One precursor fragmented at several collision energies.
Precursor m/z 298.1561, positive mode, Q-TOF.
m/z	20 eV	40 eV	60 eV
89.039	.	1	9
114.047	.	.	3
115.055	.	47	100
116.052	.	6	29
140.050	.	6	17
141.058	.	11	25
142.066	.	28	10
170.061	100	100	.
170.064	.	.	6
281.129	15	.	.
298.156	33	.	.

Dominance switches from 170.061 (C11H8NO+) to 115.055 (C9H7+) across the collision energy range.
Adduct: [M+H]+
Fragments: 281.129 C17H17N2O2+; 170.061 C11H8NO+; 142.066 C10H8N+; 141.058 C10H7N+; 140.050 C10H6N+; 116.052 C8H6N+; 115.055 C9H7+
Formula: C17H19N3O2
Smiles: CC1CN(C(=O)c2ccc(C3(C#N)CC3)cc2)CC1C(N)=O
